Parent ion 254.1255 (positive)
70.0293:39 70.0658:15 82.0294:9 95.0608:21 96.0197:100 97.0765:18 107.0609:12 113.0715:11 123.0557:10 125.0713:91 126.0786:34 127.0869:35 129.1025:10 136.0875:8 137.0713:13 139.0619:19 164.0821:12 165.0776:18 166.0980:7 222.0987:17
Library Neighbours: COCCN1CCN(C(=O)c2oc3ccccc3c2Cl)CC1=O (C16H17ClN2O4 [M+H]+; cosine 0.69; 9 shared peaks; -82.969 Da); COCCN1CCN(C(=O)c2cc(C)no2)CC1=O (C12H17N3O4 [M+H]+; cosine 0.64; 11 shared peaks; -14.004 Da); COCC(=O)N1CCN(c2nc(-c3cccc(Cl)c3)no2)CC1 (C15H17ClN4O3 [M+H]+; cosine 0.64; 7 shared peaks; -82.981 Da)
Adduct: [M+H]+
Neutral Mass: 253.1175
Formula: C10H15N5O3
Fragments: 125.0713 C6H9N2O+, 96.0197 C3H2N3O+, 70.0293 C3H4NO+
Smiles: COCCN1CCN(C(=O)c2c[nH]nn2)CC1=O
Instrument: Bruker timsTOF Pro 2
Collision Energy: 40 eV
Ccs: 157.7
